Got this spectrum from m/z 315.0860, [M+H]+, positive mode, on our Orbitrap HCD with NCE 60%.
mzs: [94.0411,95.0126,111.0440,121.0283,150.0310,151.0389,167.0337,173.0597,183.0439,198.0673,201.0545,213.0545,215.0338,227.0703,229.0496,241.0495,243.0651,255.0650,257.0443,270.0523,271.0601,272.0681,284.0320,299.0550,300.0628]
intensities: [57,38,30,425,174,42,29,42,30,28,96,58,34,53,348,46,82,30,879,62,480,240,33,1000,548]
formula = C17H14O6
smiles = O=c1c(OC)c(-c2ccc(O)cc2)oc2cc(OC)cc(O)c12
name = Kumatakenin
reported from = Glycyrrhiza glabra, Chiliadenus iphionoides, Glycyrrhiza aspera, Cistus laurifolius and others
